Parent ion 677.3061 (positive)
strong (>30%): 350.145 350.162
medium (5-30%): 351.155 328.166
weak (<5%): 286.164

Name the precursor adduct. [2M+Na]+
Suggest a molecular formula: C18H21N3O3
What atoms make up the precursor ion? C36H42N6NaO6+
Instrument: Bruker timsTOF Pro 2
Collision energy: 40 eV
Collision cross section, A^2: 247.2
